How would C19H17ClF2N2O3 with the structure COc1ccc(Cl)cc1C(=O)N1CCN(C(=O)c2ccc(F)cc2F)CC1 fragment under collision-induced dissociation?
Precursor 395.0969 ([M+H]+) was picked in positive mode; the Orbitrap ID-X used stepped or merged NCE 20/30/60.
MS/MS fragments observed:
95.0490 43
113.0151 37
125.9866 87
129.0101 61
139.0058 72
141.0144 69
169.0052 999
171.9923 41
